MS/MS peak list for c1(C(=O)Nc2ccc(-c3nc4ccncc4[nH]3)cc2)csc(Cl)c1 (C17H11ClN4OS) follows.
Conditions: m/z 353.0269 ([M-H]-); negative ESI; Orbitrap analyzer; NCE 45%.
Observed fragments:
peak_mz	INTENSITY	ion
80.980	45	C4HS-
192.056	4	C12H6N3-
208.075	26	C12H8N4-
209.083	3	C12H9N4-
235.062	100	C13H7N4O-
274.044	10
310.021	7
353.027	10	C17H10ClN4OS-
